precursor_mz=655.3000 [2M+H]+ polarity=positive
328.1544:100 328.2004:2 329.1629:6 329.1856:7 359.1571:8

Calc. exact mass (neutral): 327.1471. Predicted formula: C19H21NO4. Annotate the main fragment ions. 328.1544 C19H22NO4+. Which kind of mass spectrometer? Bruker timsTOF Pro 2. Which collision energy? 20 eV. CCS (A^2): 249.3.
